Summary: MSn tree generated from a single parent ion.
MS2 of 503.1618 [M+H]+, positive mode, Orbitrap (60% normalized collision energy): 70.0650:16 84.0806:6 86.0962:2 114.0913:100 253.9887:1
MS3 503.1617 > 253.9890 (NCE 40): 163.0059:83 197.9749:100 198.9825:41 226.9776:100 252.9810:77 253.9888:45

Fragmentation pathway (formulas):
C25H29Cl2N4O3+ -(C15H23NO2)-> C10H6Cl2N3O+
FORMULA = C25H28Cl2N4O3
SMILES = CCCC(NC(=O)C(C#N)=Cc1nc(Cl)ccc1Cl)c1ccc(OCCN2CCOCC2)cc1
